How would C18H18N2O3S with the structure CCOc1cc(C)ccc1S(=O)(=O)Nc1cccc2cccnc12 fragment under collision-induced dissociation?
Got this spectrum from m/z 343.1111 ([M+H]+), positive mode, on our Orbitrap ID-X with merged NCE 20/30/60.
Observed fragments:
INTENSE (30-100%): 144.0681 [C9H8N2+] | MODERATE (5-30%): 107.0491 [C7H7O+] 343.1104 [C18H19N2O3S+] 199.0421 [C9H11O3S+] 207.0223 [C9H7N2O2S+] 143.0603 [C9H7N2+] 153.0908 79.0542 [C6H7+] 151.0752 | FAINT (0-5%): 123.0441 135.0803 [C9H11O+] 95.0492
